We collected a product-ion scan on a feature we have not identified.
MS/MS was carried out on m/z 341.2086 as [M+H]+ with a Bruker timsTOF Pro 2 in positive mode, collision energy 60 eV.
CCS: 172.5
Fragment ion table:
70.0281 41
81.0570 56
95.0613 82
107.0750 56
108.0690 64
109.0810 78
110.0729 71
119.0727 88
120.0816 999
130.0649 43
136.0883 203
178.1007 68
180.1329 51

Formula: C18H24N6O
Smiles: Cc1nccc(N2CCN(C(=O)NCCc3ccncc3C)CC2)n1
